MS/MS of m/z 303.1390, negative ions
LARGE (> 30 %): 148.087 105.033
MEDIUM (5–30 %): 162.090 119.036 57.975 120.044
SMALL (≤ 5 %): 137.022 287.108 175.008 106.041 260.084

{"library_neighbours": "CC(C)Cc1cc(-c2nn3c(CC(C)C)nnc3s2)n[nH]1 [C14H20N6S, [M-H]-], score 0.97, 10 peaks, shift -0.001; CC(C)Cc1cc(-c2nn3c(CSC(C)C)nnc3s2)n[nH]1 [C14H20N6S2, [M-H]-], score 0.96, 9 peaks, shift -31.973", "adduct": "[M-H]-", "formula": "C14H20N6S", "precursor_ion": "C14H19N6S-", "rdbe": "8", "groups": "pyrazole", "smiles": "CC(C)Cc1cc(-c2nn3c(C(C)(C)C)nnc3s2)n[nH]1", "instrument": "Orbitrap ID-X", "collision_energy": "NCE 60"}
